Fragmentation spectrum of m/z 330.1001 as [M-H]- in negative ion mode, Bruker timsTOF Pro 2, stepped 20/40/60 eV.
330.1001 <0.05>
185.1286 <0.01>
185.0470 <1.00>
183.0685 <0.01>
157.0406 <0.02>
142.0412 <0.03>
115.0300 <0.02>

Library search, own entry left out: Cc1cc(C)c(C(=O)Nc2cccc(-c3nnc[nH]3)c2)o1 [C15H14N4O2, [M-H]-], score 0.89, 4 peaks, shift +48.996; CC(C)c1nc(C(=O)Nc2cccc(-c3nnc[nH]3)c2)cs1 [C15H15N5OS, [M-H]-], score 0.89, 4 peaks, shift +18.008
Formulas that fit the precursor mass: C18H13N5O2 (+1.4 ppm), C12H23F2NO3S2 (-4.1 ppm), C10H20ClF2N5OS (+8.6 ppm), C13H11F2N9 (-9.6 ppm); 58 CHNOPSFCl formulas within 10 ppm
Composition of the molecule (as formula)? C18H13N5O2
What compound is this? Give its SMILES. O=C(Nc1cccc(-c2nnc[nH]2)c1)c1cc(-c2ccccc2)no1
